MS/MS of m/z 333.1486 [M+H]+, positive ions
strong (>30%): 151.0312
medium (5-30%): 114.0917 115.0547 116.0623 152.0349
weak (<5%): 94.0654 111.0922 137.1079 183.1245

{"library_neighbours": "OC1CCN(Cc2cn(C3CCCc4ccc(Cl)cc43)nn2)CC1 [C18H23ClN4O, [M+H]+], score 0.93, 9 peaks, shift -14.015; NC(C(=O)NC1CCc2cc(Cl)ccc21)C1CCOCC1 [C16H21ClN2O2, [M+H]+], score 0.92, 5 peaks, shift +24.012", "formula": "C17H21ClN4O", "fragments": "151.0312 C9H8Cl+; 116.0623 C9H8+; 115.0547 C9H7+; 114.0917 C6H12NO+", "smiles": "OC1CCN(Cc2cn(C3CCc4cc(Cl)ccc43)nn2)CC1", "instrument": "Bruker timsTOF Pro 2", "collision_energy": "40 eV", "ccs": "186.3"}
